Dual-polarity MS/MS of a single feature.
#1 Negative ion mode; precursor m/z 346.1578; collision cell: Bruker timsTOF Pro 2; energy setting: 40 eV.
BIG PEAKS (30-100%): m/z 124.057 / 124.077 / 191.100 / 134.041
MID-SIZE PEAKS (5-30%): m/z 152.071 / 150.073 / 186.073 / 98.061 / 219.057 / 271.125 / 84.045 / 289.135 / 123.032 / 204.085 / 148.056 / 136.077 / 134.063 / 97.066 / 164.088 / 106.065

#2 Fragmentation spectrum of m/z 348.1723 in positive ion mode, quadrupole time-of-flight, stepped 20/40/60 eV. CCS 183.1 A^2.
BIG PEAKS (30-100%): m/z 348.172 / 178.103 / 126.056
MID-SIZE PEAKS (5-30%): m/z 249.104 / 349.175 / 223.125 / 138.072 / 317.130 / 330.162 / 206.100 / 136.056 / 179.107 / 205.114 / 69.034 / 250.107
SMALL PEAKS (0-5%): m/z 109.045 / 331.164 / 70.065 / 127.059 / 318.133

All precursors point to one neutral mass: 347.1651 from 346.1578 as [M-H]-, 347.1650 from 348.1723 as [M+H]+.
1. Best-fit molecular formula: C18H22FN3O3
2. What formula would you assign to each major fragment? from the [M+H]+ precursor, 249.104 C13H14FN2O2+, 223.125 C12H16FN2O+, 178.103 C11H13FN+, 138.072 C8H9FN+, 126.056 C6H8NO2+
3. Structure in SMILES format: CNC(=O)C1(C(=O)NC2CCCN(c3ccc(F)cc3C)C2=O)CC1
4. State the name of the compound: N1-[1-(4-fluoro-2-methylphenyl)-2-oxopiperidin-3-yl]-N'1-methylcyclopropane-1,1-dicarboxamide
